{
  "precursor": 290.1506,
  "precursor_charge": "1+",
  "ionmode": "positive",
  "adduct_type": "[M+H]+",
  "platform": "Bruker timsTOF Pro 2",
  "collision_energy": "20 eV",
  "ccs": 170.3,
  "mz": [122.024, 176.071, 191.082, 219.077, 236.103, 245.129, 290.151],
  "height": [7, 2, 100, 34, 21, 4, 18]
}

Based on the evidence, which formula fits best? C15H19N3O3
Annotation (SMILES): NC(=O)C1CCCN1C(=O)c1ccnc(OC2CCC2)c1
